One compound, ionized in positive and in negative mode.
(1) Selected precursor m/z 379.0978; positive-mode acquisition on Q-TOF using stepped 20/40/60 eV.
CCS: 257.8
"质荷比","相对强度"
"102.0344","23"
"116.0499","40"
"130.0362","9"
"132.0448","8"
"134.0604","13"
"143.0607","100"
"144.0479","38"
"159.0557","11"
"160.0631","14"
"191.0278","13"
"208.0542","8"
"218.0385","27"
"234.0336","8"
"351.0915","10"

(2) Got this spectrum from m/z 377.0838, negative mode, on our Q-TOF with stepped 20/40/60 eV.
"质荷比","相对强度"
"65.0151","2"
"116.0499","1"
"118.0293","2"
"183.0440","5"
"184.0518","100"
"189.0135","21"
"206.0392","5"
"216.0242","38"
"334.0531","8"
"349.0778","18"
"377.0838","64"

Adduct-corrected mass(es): 378.0905 from 379.0978 as [M+H]+; 378.0911 from 377.0838 as [M-H]-.
Formula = C18H14N6O2S
Fragments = from the [M+H]+ precursor, 218.0385 C10H8N3OS+, 208.0542 C9H10N3OS+, 191.0278 C9H7N2OS+, 102.0344 C7H4N+
Smiles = COc1cccc(-c2nsc(NC(=O)c3ccccc3-n3ccnn3)n2)c1
